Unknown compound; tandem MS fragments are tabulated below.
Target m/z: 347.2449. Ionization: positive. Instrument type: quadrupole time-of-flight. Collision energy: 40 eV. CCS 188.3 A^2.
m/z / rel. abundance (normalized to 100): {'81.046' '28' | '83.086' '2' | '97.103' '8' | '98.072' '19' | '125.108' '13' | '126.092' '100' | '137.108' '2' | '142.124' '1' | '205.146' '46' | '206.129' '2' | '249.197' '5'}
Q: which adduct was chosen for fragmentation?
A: [M+H]+
Q: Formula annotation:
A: C19H30N4O2
Q: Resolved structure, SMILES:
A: O=C(CC1CCCCC1)NC1CCC(C(=O)NCc2ncc[nH]2)CC1
